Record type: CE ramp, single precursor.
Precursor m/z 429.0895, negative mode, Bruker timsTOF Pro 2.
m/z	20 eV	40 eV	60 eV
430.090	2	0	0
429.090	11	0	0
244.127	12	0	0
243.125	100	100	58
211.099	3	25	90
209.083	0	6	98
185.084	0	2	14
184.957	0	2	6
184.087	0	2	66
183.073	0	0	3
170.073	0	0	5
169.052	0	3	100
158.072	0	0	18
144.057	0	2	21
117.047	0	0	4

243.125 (C13H15N4O-) rules the low-energy spectrum, and 169.052 (C9H5N4-) rules the high-energy one.
adduct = [M-H]-
formula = C21H20Cl2N4O2
name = 2-(2,4-dichlorophenyl)-1-{4-methoxy-2-[4-(pyridin-3-yl)-1H-imidazol-2-yl]pyrrolidin-1-yl}ethan-1-one
smiles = COC1CC(c2nc(-c3cccnc3)c[nH]2)N(C(=O)Cc2ccc(Cl)cc2Cl)C1
